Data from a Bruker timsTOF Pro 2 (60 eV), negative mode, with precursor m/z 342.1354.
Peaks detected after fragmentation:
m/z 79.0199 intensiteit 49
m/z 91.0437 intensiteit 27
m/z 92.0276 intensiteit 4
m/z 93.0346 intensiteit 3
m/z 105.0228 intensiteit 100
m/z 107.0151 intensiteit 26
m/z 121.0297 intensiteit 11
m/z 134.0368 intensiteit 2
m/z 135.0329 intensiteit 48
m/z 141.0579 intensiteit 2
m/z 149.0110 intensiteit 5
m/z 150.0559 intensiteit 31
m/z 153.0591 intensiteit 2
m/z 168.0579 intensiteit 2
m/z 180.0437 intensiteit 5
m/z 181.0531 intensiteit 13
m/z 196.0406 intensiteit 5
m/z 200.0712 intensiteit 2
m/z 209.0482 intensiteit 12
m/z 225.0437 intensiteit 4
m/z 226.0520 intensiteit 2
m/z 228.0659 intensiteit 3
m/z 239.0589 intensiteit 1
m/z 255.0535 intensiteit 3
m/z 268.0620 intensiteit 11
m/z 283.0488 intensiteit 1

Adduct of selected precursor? [M-H]-. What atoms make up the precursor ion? C19H20NO5-. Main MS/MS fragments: 150.0559 C8H8NO2-; 135.0329 C7H5NO2-; 105.0228 C6H3NO-. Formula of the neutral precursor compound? C19H21NO5. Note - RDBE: 10. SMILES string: CCOc1ccc(C(=O)Nc2ccc(C(=O)OC)cc2)cc1OCC.
